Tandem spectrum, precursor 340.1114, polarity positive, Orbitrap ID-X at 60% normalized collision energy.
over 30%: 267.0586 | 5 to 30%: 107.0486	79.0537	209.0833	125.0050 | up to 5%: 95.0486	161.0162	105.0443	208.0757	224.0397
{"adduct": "[M+H]+", "neutral_mass": "339.1041", "formula": "C18H17N3O2S", "rdbe": "12", "groups": "amide, aniline nitrogen, benzene ring", "smiles": "CCC(=O)NC(=S)Nc1ccc(-c2nc3cc(C)ccc3o2)cc1"}
